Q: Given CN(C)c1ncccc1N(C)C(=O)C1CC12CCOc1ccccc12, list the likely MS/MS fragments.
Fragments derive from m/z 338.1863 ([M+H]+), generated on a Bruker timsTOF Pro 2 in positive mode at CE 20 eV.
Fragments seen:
150.103 / 0.030 [C8H12N3+]
152.118 / 1.000 [C8H14N3+]
159.081 / 0.070 [C11H11O+]
187.076 / 0.568 [C12H11O2+]
293.129 / 0.039 [C18H17N2O2+]
338.187 / 0.505 [C20H24N3O2+]
Ion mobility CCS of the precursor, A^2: 178.3
